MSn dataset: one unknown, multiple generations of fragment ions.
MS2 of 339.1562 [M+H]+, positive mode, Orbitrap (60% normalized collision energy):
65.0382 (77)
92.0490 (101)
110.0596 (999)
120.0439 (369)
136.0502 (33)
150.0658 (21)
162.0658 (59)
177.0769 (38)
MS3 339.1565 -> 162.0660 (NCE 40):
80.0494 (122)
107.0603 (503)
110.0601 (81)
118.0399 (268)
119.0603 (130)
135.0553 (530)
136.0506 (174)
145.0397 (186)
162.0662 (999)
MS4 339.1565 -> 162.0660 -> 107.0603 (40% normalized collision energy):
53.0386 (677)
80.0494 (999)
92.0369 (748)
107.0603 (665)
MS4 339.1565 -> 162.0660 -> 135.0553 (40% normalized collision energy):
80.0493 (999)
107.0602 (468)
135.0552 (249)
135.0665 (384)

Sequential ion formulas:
C17H19N6O2+ -(C9H11N3O)-> C8H8N3O+ -(C2HNO)-> C6H7N2+
C17H19N6O2+ -(C9H11N3O)-> C8H8N3O+ -(CHN)-> C7H7N2O+
- Empirical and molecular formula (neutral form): C17H18N6O2
- Which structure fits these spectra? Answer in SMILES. Cc1noc2ncnc(N3CCN(C(=O)Cc4ccccn4)CC3)c12
